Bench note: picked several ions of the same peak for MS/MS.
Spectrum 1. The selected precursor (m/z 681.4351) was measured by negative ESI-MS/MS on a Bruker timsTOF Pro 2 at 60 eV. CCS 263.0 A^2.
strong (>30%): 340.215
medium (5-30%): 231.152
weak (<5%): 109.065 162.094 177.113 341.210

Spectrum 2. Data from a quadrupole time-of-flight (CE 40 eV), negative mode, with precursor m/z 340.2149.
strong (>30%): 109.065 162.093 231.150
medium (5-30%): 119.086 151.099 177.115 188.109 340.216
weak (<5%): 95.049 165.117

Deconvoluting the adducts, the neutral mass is 341.2212 from 681.4351 as [2M-H]-; 341.2222 from 340.2149 as [M-H]-.
Composition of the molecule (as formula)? C19H27N5O. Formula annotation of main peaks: from the [2M-H]- precursor, 340.215 C19H26N5O-, 231.152 C14H19N2O-, 162.094 C10H12NO-. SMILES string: CCc1nc(CN2CCN(C(=O)c3ccc(C(C)C)cc3)CC2)n[nH]1.
